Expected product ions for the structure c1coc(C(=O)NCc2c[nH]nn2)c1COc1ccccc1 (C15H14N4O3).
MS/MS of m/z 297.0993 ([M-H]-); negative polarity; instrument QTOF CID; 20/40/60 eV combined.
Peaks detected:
93.0349 100 C6H5O-
122.0249 10 C6H4NO2-
203.0578 37 C9H7N4O2-
216.0670 18 C12H10NO3-
297.0996 16 C15H13N4O3-
Ion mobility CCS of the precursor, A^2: 174.3
